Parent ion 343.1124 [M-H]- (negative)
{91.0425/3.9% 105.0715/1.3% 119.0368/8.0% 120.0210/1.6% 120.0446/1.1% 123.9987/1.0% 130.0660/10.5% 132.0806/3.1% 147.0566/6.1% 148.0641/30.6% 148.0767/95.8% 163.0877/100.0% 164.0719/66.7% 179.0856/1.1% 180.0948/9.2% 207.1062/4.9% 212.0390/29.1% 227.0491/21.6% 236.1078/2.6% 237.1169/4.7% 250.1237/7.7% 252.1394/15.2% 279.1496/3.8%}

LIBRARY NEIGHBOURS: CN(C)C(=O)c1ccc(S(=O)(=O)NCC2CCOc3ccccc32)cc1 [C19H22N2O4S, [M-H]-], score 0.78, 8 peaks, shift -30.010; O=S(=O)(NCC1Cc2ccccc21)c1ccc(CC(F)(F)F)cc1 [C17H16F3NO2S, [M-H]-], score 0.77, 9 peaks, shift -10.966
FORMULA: C18H20N2O3S
FRAGMENTS: 227.0491 C9H11N2O3S-; 212.0390 C9H10NO3S-; 148.0767 C9H10NO-
RDBE: 10
GROUPS: amide, sulfonamide, benzene ring
SMILES: CN(C)C(=O)c1ccc(S(=O)(=O)NCC2Cc3ccccc32)cc1
INSTRUMENT: Bruker timsTOF Pro 2
COLLISION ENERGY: 40 eV
CCS: 190.4
